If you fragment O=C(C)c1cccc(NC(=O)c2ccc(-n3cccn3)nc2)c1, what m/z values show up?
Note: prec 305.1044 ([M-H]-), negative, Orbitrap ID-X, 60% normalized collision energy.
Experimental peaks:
ms2 <- data.frame(m_z = c(41.003, 41.998, 67.030, 92.050, 117.045, 144.056, 160.040),
  abundance = c(3, 7, 100, 4, 8, 23, 7),
  assignment = c("C2HO-", "CNO-", "C3H3N2-", "C6H6N-", NA, NA, NA))
